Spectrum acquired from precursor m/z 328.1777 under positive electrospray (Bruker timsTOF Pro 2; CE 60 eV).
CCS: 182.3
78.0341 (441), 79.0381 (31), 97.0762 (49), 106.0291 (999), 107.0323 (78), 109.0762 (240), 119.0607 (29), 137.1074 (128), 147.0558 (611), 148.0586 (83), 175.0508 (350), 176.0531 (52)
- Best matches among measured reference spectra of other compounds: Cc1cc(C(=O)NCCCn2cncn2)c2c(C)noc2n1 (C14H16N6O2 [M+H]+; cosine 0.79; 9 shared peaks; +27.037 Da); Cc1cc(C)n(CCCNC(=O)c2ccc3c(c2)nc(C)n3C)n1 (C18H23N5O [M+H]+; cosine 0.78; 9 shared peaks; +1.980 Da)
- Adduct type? [M+H]+
- What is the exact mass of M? 327.1695
- Formula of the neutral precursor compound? C17H21N5O2
- Which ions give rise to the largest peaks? 175.0508 C9H7N2O2+, 147.0558 C8H7N2O+, 137.1074 C8H13N2+, 109.0762 C6H9N2+, 97.0762 C5H9N2+, 78.0341 C5H4N+
- Substructures: amide, pyridine, pyrazole
- Identify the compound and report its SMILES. Cc1cc(C(=O)NCCCn2nc(C)cc2C)c2c(C)noc2n1
- Library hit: N-[3-(3,5-dimethyl-1H-pyrazol-1-yl)propyl]-3,6-dimethyl-[1,2]oxazolo[5,4-b]pyridine-4-carboxamide
